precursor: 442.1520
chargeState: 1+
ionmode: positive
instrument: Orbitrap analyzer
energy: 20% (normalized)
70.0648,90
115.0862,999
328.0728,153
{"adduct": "[M+H]+", "neutral_mass": "441.1446", "formula": "C19H22F3N5O2S", "class": "Organic acids and derivatives > Carboxylic acids and derivatives > Amino acids, peptides, and analogues", "smiles": "c1(C)nc(NC(=O)N2CCCC2C(N)=O)sc1-c1ccnc(C(C)(C)C(F)(F)F)c1", "name": "alpelisib"}
